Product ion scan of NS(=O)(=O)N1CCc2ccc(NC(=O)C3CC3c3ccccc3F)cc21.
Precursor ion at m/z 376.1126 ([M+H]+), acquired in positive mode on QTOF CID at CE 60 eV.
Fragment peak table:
{"mass": [224.0874, 173.0517, 163.0562, 145.0454, 135.0610, 133.0767, 133.0453, 125.0389, 116.0513, 115.0549, 109.0453, 106.0654], "int": [7, 8, 19, 100, 46, 24, 17, 12, 13, 36, 20, 57], "annotation": ["C15H11FN+", "", "C10H8FO+", "C10H6F+", "C9H8F+", "", "C9H6F+", "C10H5+", "", "", "C7H6F+", "C7H8N+"]}
